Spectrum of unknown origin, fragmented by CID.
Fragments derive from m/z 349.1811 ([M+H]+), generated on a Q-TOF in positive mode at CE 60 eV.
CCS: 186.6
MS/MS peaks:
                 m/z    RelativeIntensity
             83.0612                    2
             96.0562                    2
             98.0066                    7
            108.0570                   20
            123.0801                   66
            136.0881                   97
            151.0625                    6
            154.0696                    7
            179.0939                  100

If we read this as [M+H]+, the neutral should be 349.1811 - 1.0073 = 348.1738 Da.
Of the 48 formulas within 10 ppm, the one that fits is C16H24N6OS (+1.7 ppm, RDBE 8).
Sub-formulas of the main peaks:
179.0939 C8H11N4O+, loss of C8H14N2S
154.0696 C8H12NS+, loss of C8H13N5O
151.0625 C6H7N4O+, loss of C10H18N2S
136.0881 C7H10N3+, loss of C9H15N3OS
108.0570 C5H6N3+, loss of C11H19N3OS
98.0066 C4H4NS+, loss of C12H21N5O
Cleavage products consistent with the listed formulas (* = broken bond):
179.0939 *C(=O)NCCc1nnc2n1CCC2
154.0696 *Cc1csc(C(C)(C)C)n1
136.0881 *CCc1nnc2n1CCC2
108.0570 *c1nnc2n1CCC2
The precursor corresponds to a C16H24N6OS species with structure C1Cc2nnc(CCNC(=O)NCc3csc(C(C)(C)C)n3)n2C1.
